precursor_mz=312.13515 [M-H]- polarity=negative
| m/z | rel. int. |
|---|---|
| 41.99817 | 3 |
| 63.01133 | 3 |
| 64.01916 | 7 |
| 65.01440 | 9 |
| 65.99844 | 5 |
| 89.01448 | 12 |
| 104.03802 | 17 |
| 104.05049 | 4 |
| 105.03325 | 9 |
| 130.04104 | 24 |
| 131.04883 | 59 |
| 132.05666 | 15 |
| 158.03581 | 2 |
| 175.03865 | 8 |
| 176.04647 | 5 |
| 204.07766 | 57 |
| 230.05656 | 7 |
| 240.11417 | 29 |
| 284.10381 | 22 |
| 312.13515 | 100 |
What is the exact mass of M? 313.1426. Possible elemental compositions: C17H19N3O3 (-0.7 ppm), C12H20ClN7O (+2.0 ppm), C10H25ClN5O2P (-3.2 ppm), C14H20FN3O4 (-4.3 ppm); 18 CHNOPSFCl formulas within 5 ppm. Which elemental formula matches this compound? C17H19N3O3. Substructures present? ester, amide, pyridine, pyrazole. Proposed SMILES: N(C(=O)C1CC=CCC1)c1ccn2ncc(C(=O)OCC)c2c1. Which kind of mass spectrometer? Orbitrap ID-X, MSn scans merged into one pseudo-MS2. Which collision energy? merged NCE 20/40/45/60.
